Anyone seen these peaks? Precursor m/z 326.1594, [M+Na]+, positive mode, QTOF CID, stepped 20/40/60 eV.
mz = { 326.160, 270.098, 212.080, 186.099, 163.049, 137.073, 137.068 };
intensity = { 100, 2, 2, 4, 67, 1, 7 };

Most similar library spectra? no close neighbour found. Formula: C15H21N5O2. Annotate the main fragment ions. 163.049 C6H8N2NaO2+; 137.068 C5H10N2NaO+. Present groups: lactam; nitrile; urea. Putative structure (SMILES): CC(C)(C)n1cc(C#N)cc1NC(=O)NC1CCCNC1=O.
